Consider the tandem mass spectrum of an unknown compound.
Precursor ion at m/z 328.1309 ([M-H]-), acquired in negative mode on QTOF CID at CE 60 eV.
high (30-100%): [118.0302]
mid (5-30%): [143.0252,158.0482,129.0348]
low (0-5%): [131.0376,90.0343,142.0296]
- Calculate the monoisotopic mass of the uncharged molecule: 329.1376
- Formula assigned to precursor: C17H18N3O4-
- What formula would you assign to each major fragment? 158.0482 C9H6N2O-, 118.0302 C7H4NO-
- Fragment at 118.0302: C7H4NO-
- Single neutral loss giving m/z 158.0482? C8H12NO3
- Molecular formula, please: C17H19N3O4
- Equivalents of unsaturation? 10
- Present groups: carboxylic acid; amide; methoxy; benzene ring; pyrrolidine; pyrazole
- Structure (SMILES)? COc1ccc(-c2cc(C(=O)N3CCC(C)(C(=O)O)C3)[nH]n2)cc1
